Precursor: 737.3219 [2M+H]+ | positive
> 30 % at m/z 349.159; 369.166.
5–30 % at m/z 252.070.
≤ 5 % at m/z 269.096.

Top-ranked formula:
C18H25FN2O3S
Which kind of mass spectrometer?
Bruker timsTOF Pro 2
Which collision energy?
40 eV
Collision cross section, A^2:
274.8
